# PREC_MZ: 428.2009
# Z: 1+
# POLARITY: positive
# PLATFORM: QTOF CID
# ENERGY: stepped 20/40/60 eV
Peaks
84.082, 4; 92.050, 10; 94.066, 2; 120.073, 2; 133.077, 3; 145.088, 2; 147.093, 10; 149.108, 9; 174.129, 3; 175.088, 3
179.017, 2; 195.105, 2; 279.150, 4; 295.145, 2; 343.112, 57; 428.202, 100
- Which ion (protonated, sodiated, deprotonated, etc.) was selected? [M+H]+
- Which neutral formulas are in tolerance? C23H29N3O3S (+1.5 ppm), C17H29ClF3N5O2 (-6.0 ppm), C19H31ClN5O2P (+7.6 ppm), C15H28F3N7O2S (-9.6 ppm); 118 CHNOPSFCl formulas within 10 ppm
- Identify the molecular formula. C23H29N3O3S
- Which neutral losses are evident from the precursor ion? C5H11N (piperidine) to 343.112
- Inferred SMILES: O=C(CCc1ccc(S(=O)(=O)N2CCCCC2)cc1)N(Cc1cccnc1)C1CC1
- Name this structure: N-cyclopropyl-3-[4-(piperidine-1-sulfonyl)phenyl]-N-[(pyridin-3-yl)methyl]propanamide
